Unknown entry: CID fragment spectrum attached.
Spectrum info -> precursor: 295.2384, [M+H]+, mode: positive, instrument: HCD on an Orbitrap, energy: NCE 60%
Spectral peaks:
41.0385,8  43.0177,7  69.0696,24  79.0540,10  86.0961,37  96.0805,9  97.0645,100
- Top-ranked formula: C17H30N2O2
- Top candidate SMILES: C1COCCC1(CNC(=O)C1CC1(C)C)N1CCCCC1
